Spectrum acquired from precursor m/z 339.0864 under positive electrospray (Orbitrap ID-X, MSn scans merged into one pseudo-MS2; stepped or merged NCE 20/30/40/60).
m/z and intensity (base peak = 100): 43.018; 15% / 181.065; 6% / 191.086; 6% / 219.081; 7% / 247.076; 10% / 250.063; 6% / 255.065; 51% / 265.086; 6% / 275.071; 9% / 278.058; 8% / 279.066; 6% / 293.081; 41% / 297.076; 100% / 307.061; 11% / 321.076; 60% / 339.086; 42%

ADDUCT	[M+H]+
FORMULA	C19H14O6
FRAGMENTS	321.076 C19H13O5+; 297.076 C17H13O5+; 255.065 C15H11O4+
NEUTRAL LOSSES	H2O (water) to 321.076
RDBE	13
CLASS	Phenylpropanoids and polyketides / Angucyclines
NP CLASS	Polyketides / Polycyclic aromatic polyketides / Angucyclines
NAME	Rabelomycin
SMILES	CC1(O)CC(=O)c2c(cc(O)c3c2C(=O)c2cccc(O)c2C3=O)C1
